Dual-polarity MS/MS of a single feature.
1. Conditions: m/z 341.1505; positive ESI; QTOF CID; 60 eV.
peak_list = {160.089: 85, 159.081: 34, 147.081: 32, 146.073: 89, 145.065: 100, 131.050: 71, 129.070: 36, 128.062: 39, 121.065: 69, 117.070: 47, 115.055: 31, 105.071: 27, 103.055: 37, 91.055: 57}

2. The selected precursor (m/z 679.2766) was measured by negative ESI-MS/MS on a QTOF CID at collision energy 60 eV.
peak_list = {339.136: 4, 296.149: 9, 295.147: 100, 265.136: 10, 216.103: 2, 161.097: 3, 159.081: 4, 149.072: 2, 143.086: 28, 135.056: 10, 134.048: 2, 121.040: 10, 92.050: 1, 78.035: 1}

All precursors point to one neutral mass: 340.1432 from 341.1505 as [M+H]+; 340.1419 from 679.2766 as [2M-H]-.
1. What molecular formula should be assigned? C19H20N2O4
2. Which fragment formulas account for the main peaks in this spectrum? from the [M+H]+ precursor, 160.089 C11H12O+, 146.073 C10H10O+, 145.065 C10H9O+, 131.050 C9H7O+, 121.065 C8H9O+
3. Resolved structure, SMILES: COc1ccc2c(c1)CCCC2CNC(=O)c1cccc(C(=O)O)n1
